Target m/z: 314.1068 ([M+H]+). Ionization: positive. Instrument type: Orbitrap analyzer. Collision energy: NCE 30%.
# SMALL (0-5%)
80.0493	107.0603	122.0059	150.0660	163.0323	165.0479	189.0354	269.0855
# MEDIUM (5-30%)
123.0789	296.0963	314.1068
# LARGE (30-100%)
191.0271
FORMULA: C15H15N5OS
FRAGMENTS: 296.0963 C15H14N5S+, 191.0271 C9H7N2OS+, 165.0479 C8H9N2S+, 150.0660 C7H8N3O+, 123.0789 C6H9N3+
SMILES: Cc1cc(CNC(=O)c2cc(-c3cccs3)nn2C)ncn1
